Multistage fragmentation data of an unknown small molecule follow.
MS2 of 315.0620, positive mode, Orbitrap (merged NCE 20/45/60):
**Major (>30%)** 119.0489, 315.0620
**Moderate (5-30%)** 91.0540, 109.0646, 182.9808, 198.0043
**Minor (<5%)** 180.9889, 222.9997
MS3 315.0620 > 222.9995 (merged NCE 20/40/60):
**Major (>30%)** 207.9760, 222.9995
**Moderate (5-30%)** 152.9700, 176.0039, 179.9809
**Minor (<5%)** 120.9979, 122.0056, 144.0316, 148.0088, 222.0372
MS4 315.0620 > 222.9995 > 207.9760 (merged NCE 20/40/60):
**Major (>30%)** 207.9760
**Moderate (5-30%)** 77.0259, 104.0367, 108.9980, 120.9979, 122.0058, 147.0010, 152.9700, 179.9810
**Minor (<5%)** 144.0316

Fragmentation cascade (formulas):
C16H15N2OS2+ -(C7H8)-> C9H7N2OS2+ -(CH3)-> C8H4N2OS2+
1. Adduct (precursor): [M+H]+
2. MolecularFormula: C16H14N2OS2
3. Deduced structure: s1c(SC)nc2ccc(NC(=O)c3ccccc3C)cc12
4. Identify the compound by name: 2-methyl-N-[2-(methylsulfanyl)-1,3-benzothiazol-6-yl]benzamide
